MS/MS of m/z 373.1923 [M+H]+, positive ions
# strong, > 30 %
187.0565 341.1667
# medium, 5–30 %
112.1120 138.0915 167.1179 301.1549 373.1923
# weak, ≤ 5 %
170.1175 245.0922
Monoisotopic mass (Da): 372.1861
Candidate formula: C18H26F2N2O4
Which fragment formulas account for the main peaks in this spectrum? 341.1667 C17H23F2N2O3+; 187.0565 C9H9F2O2+; 167.1179 C9H15N2O+
Which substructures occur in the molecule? methoxy; urea; benzene ring
Report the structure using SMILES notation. C(NC(=O)N1CCCC(C)(OC)CC1)c1ccc(OC)c(OC(F)F)c1
Instrument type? Orbitrap ID-X
CE: NCE 15
